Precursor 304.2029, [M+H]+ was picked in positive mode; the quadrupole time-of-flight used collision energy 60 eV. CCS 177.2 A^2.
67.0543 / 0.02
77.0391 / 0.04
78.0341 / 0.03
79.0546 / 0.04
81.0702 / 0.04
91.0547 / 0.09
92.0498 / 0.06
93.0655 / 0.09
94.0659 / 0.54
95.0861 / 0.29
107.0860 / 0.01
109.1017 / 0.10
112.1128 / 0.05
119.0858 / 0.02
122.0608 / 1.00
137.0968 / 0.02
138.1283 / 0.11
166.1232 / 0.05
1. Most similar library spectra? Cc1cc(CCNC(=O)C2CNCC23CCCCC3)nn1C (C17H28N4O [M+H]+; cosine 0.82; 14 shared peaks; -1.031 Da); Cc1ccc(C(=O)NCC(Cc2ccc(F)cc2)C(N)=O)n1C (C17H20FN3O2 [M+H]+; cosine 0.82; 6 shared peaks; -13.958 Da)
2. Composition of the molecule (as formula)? C17H25N3O2
3. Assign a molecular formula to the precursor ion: C17H26N3O2+
4. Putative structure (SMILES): Cc1c[nH]c(=O)c(CNC(=O)C2CNCC23CCCCC3)c1
5. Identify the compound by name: N-[(5-methyl-2-oxo-1,2-dihydropyridin-3-yl)methyl]-2-azaspiro[4.5]decane-4-carboxamide
